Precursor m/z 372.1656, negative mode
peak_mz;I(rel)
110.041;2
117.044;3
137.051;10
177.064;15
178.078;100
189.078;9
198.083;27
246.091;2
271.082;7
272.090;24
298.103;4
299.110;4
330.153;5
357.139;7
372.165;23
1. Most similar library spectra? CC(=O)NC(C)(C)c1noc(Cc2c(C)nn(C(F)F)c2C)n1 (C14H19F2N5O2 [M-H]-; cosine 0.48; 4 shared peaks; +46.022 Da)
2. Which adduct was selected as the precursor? [M-H]-
3. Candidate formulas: C16H22F3N5O2 (+0.8 ppm), C18H31NO3S2 (-4.4 ppm), C19H29F2NS2 (+5.2 ppm); 64 CHNOPSFCl formulas within 10 ppm
4. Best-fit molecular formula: C16H22F3N5O2
5. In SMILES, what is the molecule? CC(=O)NC(C)(C)c1noc(C(C)c2c(C)nn(CC(F)(F)F)c2C)n1
6. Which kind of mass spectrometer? Bruker timsTOF Pro 2
7. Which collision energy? stepped 20/40/60 eV
8. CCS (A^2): 193.8
